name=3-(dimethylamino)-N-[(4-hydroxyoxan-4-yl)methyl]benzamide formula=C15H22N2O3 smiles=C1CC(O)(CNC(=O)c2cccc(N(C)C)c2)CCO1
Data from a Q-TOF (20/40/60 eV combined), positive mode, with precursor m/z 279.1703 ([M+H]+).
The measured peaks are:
HIGH (> 30 %): 279.1714	148.0766 | MID (5–30 %): 120.0817	106.0661	163.0878	134.0613	107.0736	261.1607 | LOW (≤ 5 %): 77.0403	79.0560	231.1500
Collision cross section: 179.8
